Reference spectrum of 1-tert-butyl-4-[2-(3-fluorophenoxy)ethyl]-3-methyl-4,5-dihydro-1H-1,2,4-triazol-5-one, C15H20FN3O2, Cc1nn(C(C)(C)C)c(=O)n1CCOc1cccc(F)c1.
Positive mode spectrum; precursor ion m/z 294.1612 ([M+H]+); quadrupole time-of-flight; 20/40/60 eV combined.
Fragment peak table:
m/z 83.0252, height 7
m/z 91.0550, height 7
m/z 95.0299, height 14
m/z 100.0513, height 71
m/z 109.0457, height 16
m/z 111.0613, height 8
m/z 139.0564, height 32
m/z 238.1000, height 100
Ion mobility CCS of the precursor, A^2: 164.9
